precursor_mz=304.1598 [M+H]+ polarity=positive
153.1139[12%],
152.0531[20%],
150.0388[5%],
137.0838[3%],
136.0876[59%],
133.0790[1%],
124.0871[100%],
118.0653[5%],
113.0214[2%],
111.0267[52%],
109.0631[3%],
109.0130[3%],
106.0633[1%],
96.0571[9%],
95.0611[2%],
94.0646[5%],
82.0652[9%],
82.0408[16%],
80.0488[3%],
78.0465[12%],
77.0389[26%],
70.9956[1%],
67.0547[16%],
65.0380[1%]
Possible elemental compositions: C11H24ClF2N3O2 (0.0 ppm), C12H22FN5OS (-1.3 ppm), C15H21N5S (+2.5 ppm), C9H23F2N5O2S (-5.0 ppm), C12H19F2N5O2 (+6.1 ppm); 20 CHNOPSFCl formulas within 10 ppm. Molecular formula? C15H21N5S. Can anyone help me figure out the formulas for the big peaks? 136.0876 C7H10N3+, 124.0871 C6H10N3+, 111.0267 C6H7S+. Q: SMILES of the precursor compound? Cc1nc2c(s1)C(NCc1nnc3n1CCCC3)CCC2. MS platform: Bruker timsTOF Pro 2. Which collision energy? 60 eV. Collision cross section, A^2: 169.9.
